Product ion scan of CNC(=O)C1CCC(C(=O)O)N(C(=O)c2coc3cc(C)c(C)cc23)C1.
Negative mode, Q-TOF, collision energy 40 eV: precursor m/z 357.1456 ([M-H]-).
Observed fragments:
[112.076,11] <C6H10NO->
[121.065,4]
[145.065,100] <C10H9O->
[161.060,11] <C10H9O2->
[201.079,3]
[202.088,4] <C12H12NO2->
[214.087,5] <C13H12NO2->
[228.103,5] <C14H14NO2->
[228.140,16] <C15H18NO->
[238.123,3] <C16H16NO->
[254.119,9] <C16H16NO2->
[256.135,52] <C16H18NO2->
[313.155,3] <C18H21N2O3->
[329.151,7] <C18H21N2O4->
Ion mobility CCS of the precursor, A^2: 190.7
